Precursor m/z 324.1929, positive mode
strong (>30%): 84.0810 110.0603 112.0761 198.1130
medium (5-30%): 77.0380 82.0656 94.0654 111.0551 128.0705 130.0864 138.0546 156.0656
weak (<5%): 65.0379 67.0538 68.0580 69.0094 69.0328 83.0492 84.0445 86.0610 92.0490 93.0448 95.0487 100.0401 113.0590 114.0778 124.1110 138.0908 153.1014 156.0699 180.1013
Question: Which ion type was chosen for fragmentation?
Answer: [M+H]+
Question: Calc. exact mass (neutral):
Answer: 323.1845
Question: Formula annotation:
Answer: C16H25N3O4
Question: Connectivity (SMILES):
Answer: CC(C)(C)c1noc(CCCC(=O)N2CCC(C(=O)O)CC2)n1
Question: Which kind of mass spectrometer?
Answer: Bruker timsTOF Pro 2
Question: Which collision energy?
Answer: 60 eV
Question: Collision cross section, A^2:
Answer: 180.4
